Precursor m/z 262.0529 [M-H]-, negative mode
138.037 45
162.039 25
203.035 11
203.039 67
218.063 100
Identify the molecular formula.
C13H10FNO4
Annotate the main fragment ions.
218.063 C12H9FNO2-, 138.037 C7H5FNO-
Predicted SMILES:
O=C(NCc1ccc(C(=O)O)o1)c1ccc(F)cc1
Which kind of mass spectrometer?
Bruker timsTOF Pro 2
CE:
20 eV
CCS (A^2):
164.3
